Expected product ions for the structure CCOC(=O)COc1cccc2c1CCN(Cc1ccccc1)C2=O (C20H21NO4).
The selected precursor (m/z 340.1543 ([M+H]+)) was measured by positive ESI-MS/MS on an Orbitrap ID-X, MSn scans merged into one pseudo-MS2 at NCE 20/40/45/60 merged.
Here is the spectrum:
51.0229 48; 63.0228 52 C5H3+; 65.0385 453 C5H5+; 89.0385 61 C7H5+; 91.0540 1000 C7H7+; 145.0282 50 C9H5O2+; 262.1074 72 C14H16NO4+; 340.1543 769 C20H22NO4+
